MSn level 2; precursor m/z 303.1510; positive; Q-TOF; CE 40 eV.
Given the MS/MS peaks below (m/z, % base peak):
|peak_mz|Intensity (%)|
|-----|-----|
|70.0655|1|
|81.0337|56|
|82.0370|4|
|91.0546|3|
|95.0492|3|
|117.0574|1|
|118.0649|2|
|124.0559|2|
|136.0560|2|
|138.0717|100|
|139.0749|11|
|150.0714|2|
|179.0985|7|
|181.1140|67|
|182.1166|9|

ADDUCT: [M+H]+
FORMULA: C17H19FN2O2
NAME: 1-[4-(2-fluorophenyl)piperazin-1-yl]-3-(furan-2-yl)propan-1-one
SMILES: O=C(CCc1ccco1)N1CCN(c2ccccc2F)CC1
